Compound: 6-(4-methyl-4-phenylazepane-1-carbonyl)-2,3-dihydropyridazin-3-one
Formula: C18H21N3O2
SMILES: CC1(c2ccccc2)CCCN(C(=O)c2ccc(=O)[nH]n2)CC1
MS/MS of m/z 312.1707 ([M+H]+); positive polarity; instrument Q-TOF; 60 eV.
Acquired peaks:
67.0292 33 <C3H3N2+> / 77.0388 24 <C6H5+> / 79.0542 27 <C6H7+> / 91.0544 98 <C7H7+> / 95.0240 100 <C4H3N2O+> / 103.0544 25 <C8H7+> / 105.0702 75 <C8H9+> / 115.0540 31 <C9H7+> / 117.0700 28 <C9H9+> / 123.0193 83 <C5H3N2O2+> / 129.0702 14 <C10H9+> / 131.0855 19 <C10H11+>
CCS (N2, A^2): 169.0
